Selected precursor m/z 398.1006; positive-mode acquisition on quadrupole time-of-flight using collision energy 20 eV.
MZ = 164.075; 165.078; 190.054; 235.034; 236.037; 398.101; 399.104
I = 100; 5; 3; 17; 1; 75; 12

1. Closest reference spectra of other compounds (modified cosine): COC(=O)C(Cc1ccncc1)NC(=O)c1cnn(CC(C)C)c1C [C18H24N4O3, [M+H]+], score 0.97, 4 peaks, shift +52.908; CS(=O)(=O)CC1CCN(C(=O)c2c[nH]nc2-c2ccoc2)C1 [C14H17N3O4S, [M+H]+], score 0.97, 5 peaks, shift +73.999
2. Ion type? [M+H]+
3. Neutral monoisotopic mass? 397.0930
4. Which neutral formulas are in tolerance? C17H20FN3O3S2 (+0.8 ppm), C20H11F4N5 (-4.4 ppm), C13H17F6NO6 (-6.8 ppm), C13H16N7O6P (+8.5 ppm), C13H24Cl2F3N3OS (-9.1 ppm); 176 CHNOPSFCl formulas within 10 ppm
5. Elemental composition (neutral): C17H20FN3O3S2
6. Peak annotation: 235.034 C11H8FN2OS+, 164.075 C6H14NO2S+
7. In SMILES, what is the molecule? CS(=O)(=O)CC1CCCN1C(=O)Nc1ncc(Cc2ccc(F)cc2)s1
